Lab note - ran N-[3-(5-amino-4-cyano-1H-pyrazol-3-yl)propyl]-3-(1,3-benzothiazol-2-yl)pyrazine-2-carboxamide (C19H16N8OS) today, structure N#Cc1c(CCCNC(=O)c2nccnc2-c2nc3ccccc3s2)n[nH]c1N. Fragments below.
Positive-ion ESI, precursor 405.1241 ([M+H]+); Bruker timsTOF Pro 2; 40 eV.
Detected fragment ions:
strong (>30%): 212.0289 240.0238
medium (5-30%): 185.0178
weak (<5%): 149.0829
CCS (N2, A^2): 187.7
